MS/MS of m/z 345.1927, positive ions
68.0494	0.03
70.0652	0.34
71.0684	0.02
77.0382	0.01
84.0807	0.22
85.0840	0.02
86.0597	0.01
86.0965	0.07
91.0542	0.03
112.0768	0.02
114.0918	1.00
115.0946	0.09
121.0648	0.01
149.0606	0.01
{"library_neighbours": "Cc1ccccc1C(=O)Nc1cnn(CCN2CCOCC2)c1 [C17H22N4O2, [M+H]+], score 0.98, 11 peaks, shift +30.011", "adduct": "[M+H]+", "formula": "C18H24N4O3", "fragments": "114.0918 C6H12NO+; 91.0542 C7H7+; 86.0965 C5H12N+; 84.0807 C5H10N+; 70.0652 C4H8N+; 68.0494 C4H6N+", "groups": "amide, methoxy, tertiary amine, benzene ring, morpholine, pyrazole", "smiles": "O=C(Nc1ccn(CCN2CCOCC2)n1)c1ccc(C)c(OC)c1", "instrument": "Bruker timsTOF Pro 2", "collision_energy": "60 eV", "ccs": "185.4"}
